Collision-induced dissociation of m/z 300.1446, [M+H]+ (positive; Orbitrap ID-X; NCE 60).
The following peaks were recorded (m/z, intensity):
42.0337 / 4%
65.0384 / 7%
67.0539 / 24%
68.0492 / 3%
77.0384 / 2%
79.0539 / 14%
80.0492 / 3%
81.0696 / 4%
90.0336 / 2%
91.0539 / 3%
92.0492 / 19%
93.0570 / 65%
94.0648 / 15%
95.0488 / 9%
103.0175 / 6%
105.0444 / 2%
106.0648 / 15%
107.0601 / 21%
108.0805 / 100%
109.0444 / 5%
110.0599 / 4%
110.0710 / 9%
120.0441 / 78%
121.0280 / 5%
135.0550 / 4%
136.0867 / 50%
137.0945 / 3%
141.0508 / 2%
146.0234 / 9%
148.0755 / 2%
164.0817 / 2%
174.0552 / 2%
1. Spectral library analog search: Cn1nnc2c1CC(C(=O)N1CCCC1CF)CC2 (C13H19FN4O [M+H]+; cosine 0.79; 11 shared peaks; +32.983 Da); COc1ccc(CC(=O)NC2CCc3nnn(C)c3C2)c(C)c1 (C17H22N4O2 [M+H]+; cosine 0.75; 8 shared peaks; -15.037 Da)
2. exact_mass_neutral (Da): 299.1382
3. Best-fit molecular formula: C15H17N5O2
4. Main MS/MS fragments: 136.0867 C7H10N3+; 120.0441 C7H6NO+; 93.0570 C6H7N+
5. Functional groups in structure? amide; benzene ring
6. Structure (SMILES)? Cn1nnc2c1CC(C(=O)Nc1ccc(C(N)=O)cc1)CC2
